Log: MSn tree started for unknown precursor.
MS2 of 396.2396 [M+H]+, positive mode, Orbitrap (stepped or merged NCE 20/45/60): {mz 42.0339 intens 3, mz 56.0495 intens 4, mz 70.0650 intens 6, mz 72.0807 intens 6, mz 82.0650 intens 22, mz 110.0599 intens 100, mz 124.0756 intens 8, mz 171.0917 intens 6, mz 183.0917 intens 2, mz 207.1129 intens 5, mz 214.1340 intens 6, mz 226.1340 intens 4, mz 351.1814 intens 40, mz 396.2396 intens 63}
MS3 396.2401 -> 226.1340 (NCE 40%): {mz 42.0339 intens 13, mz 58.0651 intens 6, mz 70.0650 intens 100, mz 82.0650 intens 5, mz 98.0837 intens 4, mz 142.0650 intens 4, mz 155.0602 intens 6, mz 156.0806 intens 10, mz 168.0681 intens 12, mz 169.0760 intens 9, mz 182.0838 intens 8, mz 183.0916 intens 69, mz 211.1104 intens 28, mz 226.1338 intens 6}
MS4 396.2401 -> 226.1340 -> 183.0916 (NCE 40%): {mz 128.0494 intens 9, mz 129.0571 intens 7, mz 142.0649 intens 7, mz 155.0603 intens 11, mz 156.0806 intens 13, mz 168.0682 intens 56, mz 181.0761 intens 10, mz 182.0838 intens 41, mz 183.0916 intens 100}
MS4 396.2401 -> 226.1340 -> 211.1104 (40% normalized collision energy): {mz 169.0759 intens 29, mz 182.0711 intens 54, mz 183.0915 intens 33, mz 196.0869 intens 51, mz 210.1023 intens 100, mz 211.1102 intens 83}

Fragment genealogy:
C22H30N5O2+ -(C8H14N2O2)-> C14H16N3+ -(C2H5N)-> C12H11N2+
C22H30N5O2+ -(C8H14N2O2)-> C14H16N3+ -(CH3)-> C13H13N3+
1. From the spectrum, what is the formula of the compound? C22H29N5O2
2. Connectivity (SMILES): CN(C)CCN1CC(C(=O)N2CCN(c3ccnc4ccccc34)CC2)CC1=O
